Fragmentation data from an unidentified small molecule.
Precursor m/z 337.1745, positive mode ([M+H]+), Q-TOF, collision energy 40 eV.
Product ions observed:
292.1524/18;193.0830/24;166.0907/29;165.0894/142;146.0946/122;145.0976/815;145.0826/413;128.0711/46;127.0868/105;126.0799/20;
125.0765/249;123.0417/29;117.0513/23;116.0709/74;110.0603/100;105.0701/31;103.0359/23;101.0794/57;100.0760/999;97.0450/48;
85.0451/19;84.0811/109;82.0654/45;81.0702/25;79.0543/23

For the [M+H]+ case the neutral comes to 337.1745 - 1.0073 = 336.1672 Da.
42 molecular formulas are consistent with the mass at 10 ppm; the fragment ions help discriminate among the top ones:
C10H21FN8O4 +0.7 ppm, 76%
C15H26F2N2O2S -3.2 ppm, 88%
C15H23F3N2O3 +3.4 ppm, 94%
C18H22F2N2O2 +6.8 ppm, 89%
Under C15H23F3N2O3, m/z 123.0417 reads as C5H6F3+; under C18H22F2N2O2 it has no valid formula.
Result: C15H23F3N2O3 explains the most MS/MS signal at +3.4 ppm, RDBE 4.
Interpretation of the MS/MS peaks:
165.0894 C8H12F3+, loss of C7H12N2O3
145.0976 C6H13N2O2+, loss of C9H11F3O
145.0826 C8H11F2+, loss of C7H13FN2O3
125.0765 C8H10F+, loss of C7H14F2N2O3
100.0760 C5H10NO+, loss of C10H14F3NO2
Annotated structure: 3-hydroxy-1-{2-[4-(trifluoromethyl)cyclohexyl]acetyl}piperidine-3-carboxamide (C15H23F3N2O3), NC(=O)C1(O)CCCN(C(=O)CC2CCC(C(F)(F)F)CC2)C1
Closely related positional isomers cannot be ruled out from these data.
